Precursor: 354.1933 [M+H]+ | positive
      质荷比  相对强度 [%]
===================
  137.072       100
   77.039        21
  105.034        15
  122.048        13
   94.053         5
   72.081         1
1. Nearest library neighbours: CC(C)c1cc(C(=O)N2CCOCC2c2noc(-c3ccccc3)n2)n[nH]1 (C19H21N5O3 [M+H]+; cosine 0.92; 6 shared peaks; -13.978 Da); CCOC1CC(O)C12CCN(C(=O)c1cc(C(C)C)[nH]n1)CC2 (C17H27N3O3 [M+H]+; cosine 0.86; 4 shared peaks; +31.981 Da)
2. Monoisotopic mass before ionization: 353.1852
3. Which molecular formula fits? C19H23N5O2
4. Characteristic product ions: 105.034 = benzoyl; 77.039 = phenyl
5. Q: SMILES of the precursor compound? CCC(C)(NC(=O)c1ccccc1)c1noc(-c2cc(C(C)C)[nH]n2)n1
6. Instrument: Bruker timsTOF Pro 2
7. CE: 60 eV
8. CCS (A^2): 190.7
